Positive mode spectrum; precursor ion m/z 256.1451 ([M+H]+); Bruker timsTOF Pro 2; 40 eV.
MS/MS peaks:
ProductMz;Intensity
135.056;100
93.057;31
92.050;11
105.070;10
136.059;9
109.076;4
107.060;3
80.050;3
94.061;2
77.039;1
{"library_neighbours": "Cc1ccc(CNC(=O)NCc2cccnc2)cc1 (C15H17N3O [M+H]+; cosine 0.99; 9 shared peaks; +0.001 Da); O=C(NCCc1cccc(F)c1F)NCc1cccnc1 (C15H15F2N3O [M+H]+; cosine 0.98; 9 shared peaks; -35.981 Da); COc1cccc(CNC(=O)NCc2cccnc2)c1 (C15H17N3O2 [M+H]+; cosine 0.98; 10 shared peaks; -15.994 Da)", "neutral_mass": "255.1372", "formula": "C15H17N3O", "groups": "urea, benzene ring, pyridine", "smiles": "Cc1ccccc1CNC(=O)NCc1cccnc1", "name": "3-[(2-methylphenyl)methyl]-1-[(pyridin-3-yl)methyl]urea"}
